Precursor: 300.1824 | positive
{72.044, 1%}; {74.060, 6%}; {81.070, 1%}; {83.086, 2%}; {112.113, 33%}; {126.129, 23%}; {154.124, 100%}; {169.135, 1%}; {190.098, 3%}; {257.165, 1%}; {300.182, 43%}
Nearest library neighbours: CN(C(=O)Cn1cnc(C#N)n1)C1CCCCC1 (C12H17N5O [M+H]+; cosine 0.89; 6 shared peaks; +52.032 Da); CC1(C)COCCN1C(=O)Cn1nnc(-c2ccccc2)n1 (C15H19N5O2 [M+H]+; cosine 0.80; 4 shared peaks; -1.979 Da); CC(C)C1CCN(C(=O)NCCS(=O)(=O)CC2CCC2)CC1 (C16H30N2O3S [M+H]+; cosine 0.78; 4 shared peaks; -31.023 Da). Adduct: [M+H]+. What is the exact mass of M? 299.1746. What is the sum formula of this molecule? C16H21N5O. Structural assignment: CN(C(=O)Cn1nnc(-c2ccccc2)n1)C1CCCCC1. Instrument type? Bruker timsTOF Pro 2. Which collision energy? 20 eV. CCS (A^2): 179.3.
